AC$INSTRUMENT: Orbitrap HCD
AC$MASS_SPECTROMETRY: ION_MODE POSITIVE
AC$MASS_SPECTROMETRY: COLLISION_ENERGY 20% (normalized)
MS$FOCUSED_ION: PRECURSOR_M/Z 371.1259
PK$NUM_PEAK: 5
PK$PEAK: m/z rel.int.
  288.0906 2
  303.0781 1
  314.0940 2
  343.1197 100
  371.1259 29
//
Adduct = [M+H]+
Formula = C17H15FN6O3
Class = Phenylpyridines
Groups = alcohol, carbamate, benzene ring, pyridine, aryl fluoride
Smiles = Cn1nnc(-c2ccc(-c3ccc(N4CC(CO)OC4=O)cc3F)cn2)n1
Name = Tedizolid
